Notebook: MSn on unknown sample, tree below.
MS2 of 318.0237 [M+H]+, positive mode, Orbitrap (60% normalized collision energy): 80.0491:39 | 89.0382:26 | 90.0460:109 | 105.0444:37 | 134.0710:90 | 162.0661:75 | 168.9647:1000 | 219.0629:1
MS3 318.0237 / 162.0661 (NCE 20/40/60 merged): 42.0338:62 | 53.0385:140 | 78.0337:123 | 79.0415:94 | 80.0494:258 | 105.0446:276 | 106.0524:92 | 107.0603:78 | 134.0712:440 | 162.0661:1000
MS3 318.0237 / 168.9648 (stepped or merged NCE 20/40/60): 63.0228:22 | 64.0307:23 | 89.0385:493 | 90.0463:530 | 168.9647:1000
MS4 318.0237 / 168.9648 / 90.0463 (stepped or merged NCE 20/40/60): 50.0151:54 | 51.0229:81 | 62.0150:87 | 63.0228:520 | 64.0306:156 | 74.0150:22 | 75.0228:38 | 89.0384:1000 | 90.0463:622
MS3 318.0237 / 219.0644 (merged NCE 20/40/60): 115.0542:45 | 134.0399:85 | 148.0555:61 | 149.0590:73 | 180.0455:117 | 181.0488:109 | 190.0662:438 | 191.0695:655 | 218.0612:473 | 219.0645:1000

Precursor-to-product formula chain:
C14H13BrN3O+, minus C6H5Br gives C8H8N3O+
C14H13BrN3O+, minus C7H7N3O gives C7H6Br+, minus Br gives C7H6+
formula: C14H12BrN3O
smiles: Brc1ccc(CNc2cc(-c3ccco3)[nH]n2)cc1
